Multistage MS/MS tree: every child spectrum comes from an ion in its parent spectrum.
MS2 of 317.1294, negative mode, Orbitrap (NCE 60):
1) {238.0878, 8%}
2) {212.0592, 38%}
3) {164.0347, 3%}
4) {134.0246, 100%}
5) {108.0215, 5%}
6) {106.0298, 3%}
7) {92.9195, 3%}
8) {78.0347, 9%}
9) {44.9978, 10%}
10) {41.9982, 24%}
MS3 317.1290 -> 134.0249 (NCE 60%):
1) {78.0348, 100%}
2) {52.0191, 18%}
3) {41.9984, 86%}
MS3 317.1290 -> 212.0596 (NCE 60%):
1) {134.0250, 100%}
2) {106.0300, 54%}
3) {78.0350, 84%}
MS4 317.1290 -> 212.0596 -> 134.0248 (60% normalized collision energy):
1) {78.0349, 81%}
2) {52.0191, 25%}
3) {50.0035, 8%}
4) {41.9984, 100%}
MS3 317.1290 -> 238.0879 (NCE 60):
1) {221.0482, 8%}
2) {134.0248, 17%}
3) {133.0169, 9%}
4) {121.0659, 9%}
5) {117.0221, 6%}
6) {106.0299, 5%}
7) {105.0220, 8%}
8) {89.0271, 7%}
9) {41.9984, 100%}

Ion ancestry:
C20H17N2O2- -(C13H13N)-> C7H4NO2-
C20H17N2O2- -(C8H9)-> C12H8N2O2- -(C5H4N)-> C7H4NO2-
C20H17N2O2- -(C5H5N)-> C15H12NO2-
adduct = [M-H]-
formula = C20H18N2O2
smiles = Cc1ccc(Oc2ccc(NC(=O)c3ccncc3)cc2)cc1C
